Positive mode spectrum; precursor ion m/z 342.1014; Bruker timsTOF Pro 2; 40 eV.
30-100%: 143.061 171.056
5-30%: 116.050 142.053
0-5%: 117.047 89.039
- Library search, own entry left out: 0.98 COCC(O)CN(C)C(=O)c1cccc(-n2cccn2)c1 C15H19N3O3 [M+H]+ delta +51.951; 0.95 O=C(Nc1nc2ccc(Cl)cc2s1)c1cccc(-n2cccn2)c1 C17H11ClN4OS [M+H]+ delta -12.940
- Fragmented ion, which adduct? [M+H]+
- Provide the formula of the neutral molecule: C18H16ClN3O2
- Structure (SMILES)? COc1cc(Cl)c(C)cc1NC(=O)c1cccc(-n2cccn2)c1
